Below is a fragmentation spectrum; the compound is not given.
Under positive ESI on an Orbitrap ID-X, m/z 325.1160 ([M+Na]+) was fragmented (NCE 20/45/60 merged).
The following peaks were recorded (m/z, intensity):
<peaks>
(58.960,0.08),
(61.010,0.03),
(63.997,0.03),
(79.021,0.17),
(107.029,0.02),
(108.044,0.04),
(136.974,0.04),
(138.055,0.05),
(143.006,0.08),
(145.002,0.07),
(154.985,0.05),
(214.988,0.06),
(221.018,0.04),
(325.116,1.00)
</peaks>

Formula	C16H18N2O4
Smiles	O=C(NC1CCCCC1NC(=O)c1ccco1)c1ccco1
